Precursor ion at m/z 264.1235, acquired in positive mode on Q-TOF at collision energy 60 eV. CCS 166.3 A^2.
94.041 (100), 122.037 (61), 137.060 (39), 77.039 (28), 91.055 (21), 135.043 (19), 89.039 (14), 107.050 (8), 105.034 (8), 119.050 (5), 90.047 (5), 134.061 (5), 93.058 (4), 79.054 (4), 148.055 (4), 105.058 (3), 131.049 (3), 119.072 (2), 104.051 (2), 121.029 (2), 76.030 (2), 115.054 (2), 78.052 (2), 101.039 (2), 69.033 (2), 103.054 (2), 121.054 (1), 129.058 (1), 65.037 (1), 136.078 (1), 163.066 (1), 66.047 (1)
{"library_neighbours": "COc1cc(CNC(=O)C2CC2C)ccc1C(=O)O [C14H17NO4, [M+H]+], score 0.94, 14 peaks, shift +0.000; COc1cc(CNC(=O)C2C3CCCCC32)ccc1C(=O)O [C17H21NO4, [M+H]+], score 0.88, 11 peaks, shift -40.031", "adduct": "[M+H]+", "neutral_mass": "263.1158", "candidate_formulas": "C7H17N7O2S (-0.8 ppm), C14H17NO4 (+1.8 ppm), C15H13N5 (-3.3 ppm); 14 CHNOPSFCl formulas within 10 ppm", "formula": "C14H17NO4", "fragments": "137.060 C8H9O2+; 122.037 C7H6O2+; 94.041 C6H6O+", "smiles": "COc1cc(CNC(=O)C2CCC2)ccc1C(=O)O", "name": "4-[(cyclobutylformamido)methyl]-2-methoxybenzoic acid"}
